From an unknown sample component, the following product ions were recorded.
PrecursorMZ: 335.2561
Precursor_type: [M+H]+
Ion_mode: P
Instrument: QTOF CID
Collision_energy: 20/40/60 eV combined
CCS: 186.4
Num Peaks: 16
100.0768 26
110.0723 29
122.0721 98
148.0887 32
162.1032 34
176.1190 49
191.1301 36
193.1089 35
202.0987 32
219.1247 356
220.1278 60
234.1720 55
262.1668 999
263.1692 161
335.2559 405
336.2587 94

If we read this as [M+H]+, the neutral should be 335.2561 - 1.0073 = 334.2488 Da.
Candidates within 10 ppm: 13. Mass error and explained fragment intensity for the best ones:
C14H31FN6O2 -1.3 ppm, 8%
C17H30N6O +2.1 ppm, 82%
C15H35N4O2P -2.8 ppm, 4%
C17H38N2S2 +3.5 ppm, 66%
C21H34O3 -5.9 ppm, 3%
Only C17H30N6O explains m/z 122.0721, assigning it to C6H8N3+; C17H38N2S2 does not.
Final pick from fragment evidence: C17H30N6O, at +2.1 ppm, RDBE 6.
Here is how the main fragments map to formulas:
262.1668 C13H20N5O+, loss of diethylamine (C4H11N)
234.1720 C12H20N5+, loss of C5H11NO
219.1247 C11H15N4O+, loss of C6H16N2
193.1089 C9H13N4O+, loss of C8H18N2
191.1301 C10H15N4+, loss of C7H16N2O
176.1190 C10H14N3+, loss of C7H17N3O
122.0721 C6H8N3+, loss of C11H23N3O
Substructure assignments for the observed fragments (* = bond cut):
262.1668 *C(=O)N1CCCC(c2cc(N3CCNCC3)[nH]n2)C1
234.1720 *N1CCCC(c2cc(N3CCNCC3)[nH]n2)C1
Pretty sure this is N,N-diethyl-3-[5-(piperazin-1-yl)-1H-pyrazol-3-yl]piperidine-1-carboxamide, C17H30N6O, SMILES N1CCN(c2cc(C3CCCN(C(=O)N(CC)CC)C3)n[nH]2)CC1.
